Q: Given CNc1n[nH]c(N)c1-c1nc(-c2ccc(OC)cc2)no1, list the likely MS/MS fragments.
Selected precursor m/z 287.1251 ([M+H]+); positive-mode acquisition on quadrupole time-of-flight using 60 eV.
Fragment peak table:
abundant [30-100%] | 137.0462, 139.0623, 124.0388, 84.0322
less abundant [5-30%] | 81.0455 [C4H5N2+], 82.0293, 68.0135, 133.0401 [C7H5N2O+], 111.0673 [C4H7N4+], 150.0415 [C5H4N5O+], 77.0396 [C6H5+], 136.0626 [C5H6N5+], 109.0518 [C4H5N4+], 122.0603, 105.0454, 94.0406 [C4H4N3+], 83.0610, 72.0561, 108.0441, 147.0550 [C8H7N2O+]
CCS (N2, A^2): 171.8
